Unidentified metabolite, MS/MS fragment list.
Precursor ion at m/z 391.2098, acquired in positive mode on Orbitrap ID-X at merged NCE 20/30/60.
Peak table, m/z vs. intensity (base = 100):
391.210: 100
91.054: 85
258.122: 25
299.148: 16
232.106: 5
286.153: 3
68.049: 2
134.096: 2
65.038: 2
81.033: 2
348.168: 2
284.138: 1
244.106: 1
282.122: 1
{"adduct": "[M+H]+", "neutral_mass": "390.2031", "precursor_ion": "C21H26F3N4+", "fragments": "299.148 C14H18F3N4+, 286.153 C14H19F3N3+, 258.122 C12H15F3N3+, 232.106 C10H13F3N3+, 91.054 C7H7+", "neutral_losses": "C7H8 (toluene) to 299.148", "diagnostic_ions": "91.054 = benzyl/tropylium", "formula": "C21H25F3N4", "rdbe": "10", "groups": "tertiary amine; aniline nitrogen; benzene ring; piperazine; pyrimidine; trifluoromethyl", "smiles": "FC(F)(F)c1nc(N2CCN(Cc3ccccc3)CC2)nc2c1CCCCC2"}
